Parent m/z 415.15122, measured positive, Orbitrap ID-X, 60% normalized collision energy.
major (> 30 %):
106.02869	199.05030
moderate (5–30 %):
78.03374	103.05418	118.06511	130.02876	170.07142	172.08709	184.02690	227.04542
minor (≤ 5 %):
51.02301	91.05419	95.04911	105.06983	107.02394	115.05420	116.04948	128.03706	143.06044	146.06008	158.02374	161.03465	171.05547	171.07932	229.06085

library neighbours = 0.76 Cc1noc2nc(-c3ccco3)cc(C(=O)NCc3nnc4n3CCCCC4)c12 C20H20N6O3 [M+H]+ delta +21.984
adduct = [M+H]+
candidate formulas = C22H18N6O3 (-0.2 ppm), C18H22F3N4O2P (+1.7 ppm), C20H31O3PS2 (-3.1 ppm), C19H24F2N2O4S (+3.5 ppm), C16H28F2N2O4S2 (-4.6 ppm); 89 CHNOPSFCl formulas within 5 ppm
formula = C22H18N6O3
fragments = 199.05030 C11H7N2O2+; 184.02690 C10H4N2O2+; 170.07142 C10H8N3+; 130.02876 C8H4NO+; 118.06511 C8H8N+
smiles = Cc1noc2nc(-c3ccco3)cc(C(=O)NCc3ccccc3Cn3cncn3)c12
